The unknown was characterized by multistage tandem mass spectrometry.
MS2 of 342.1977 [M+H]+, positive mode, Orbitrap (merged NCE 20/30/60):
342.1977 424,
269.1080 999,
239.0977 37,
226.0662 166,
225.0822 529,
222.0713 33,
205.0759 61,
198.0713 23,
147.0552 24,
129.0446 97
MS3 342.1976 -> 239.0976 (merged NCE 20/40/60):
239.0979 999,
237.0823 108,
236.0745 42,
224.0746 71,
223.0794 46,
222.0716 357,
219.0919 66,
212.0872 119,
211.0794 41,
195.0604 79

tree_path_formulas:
C20H25FN3O+ -(C5H13NO)-> C15H12FN2+
Question: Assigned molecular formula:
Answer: C20H24FN3O
Question: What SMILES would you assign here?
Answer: CCN(CC)CCN1C(=O)c2ccccc2NC1c1cccc(F)c1
